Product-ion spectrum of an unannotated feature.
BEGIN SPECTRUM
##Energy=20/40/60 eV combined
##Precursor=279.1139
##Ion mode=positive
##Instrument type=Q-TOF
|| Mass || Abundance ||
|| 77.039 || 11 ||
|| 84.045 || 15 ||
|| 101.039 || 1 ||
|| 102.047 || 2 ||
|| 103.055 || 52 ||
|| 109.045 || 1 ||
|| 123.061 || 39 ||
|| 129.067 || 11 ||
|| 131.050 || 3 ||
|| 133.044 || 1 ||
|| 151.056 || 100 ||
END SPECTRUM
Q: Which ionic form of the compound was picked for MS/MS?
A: [M+H]+
Q: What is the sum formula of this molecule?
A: C14H15FN2O3
Q: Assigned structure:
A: O=C1CCC(C(=O)NC2CCOc3c(F)cccc32)N1
